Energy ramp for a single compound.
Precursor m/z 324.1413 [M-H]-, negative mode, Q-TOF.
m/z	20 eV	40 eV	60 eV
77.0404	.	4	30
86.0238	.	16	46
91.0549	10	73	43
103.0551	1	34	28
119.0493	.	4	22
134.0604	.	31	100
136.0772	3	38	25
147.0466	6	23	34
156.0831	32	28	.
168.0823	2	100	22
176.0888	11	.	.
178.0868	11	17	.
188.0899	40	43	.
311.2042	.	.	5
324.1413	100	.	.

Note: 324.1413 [C17H20F2NO3-] is the top peak at low CE, replaced by 134.0604 [C8H8NO-] once the energy is high.
Composition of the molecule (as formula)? C17H21F2NO3. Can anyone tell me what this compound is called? 2-[1-(4,4-difluorocyclohexyl)-N-methylformamido]-3-phenylpropanoic acid. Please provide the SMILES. CN(C(=O)C1CCC(F)(F)CC1)C(Cc1ccccc1)C(=O)O.
